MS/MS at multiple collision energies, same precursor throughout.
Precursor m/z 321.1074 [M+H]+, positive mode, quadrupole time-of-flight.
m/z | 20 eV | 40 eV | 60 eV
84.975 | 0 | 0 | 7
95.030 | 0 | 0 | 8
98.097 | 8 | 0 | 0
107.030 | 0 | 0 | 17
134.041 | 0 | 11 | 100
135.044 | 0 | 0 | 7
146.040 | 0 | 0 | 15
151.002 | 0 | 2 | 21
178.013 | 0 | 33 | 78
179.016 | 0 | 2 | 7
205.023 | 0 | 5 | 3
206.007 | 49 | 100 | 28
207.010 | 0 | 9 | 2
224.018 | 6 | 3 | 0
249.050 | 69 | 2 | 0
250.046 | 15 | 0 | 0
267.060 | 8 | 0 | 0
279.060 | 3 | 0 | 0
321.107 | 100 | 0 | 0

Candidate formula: C16H17FN2O2S. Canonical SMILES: CCC1CN(C(=O)c2csc(-c3ccc(F)cc3)n2)CCO1.
